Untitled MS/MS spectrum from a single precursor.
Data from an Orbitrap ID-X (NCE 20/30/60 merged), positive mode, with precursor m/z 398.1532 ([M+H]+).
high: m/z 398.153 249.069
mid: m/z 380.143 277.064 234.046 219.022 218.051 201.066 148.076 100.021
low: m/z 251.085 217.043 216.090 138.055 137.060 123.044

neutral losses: H2O (water) to 380.143
formula: C21H23N3O3S
rdbe: 12
smiles: COc1ccc(OC)c(Nc2nc(CC(=O)Nc3cccc(C)c3C)cs2)c1
